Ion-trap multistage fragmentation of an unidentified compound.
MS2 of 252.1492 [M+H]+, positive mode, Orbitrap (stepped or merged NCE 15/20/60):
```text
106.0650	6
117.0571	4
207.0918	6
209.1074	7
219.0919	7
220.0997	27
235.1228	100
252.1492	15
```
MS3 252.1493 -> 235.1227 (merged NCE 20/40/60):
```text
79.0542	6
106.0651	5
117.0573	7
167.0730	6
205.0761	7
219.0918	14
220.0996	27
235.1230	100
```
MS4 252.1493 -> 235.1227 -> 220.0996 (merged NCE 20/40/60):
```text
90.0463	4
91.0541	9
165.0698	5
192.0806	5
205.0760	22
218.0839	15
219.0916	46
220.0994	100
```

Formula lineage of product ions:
C16H18N3+ -(H3N)-> C16H15N2+ -(CH3)-> C15H12N2+
{"formula": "C16H17N3", "name": "(R)-1-(7-METHYL-1-PHENYL-1H-BENZO[D]IMIDAZOL-2-YL)ETHANAMINE", "smiles": "c1ccccc1-n1c(C(C)N)nc2cccc(C)c21"}
